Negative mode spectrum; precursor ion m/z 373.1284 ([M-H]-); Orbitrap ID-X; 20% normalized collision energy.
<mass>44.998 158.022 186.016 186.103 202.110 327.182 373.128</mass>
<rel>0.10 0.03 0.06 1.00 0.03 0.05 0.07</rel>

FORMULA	C19H17F3N4O
GROUPS	urea, benzene ring, pyrazole, aryl fluoride
SMILES	Cc1nn(C)c(NC(=O)NCc2cc(F)c(F)c(F)c2)c1-c1ccccc1
